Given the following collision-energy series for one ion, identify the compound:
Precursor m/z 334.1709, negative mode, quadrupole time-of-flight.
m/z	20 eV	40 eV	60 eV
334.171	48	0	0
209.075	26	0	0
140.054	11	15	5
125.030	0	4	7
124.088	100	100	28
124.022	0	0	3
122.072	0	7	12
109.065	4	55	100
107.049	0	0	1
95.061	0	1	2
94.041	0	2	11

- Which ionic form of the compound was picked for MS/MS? [M-H]-
- Fragment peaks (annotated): 209.075 C10H13N2OS-, 140.054 C7H10NS-, 124.088 C6H10N3-, 122.072 C6H8N3-, 94.041 C4H4N3-
- Best-fit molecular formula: C16H25N5OS
- What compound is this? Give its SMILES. CCc1cc(NC(=O)NC(C)c2nc(C(C)(C)C)cs2)n(C)n1
- What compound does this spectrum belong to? 1-[1-(4-tert-butyl-1,3-thiazol-2-yl)ethyl]-3-(3-ethyl-1-methyl-1H-pyrazol-5-yl)urea
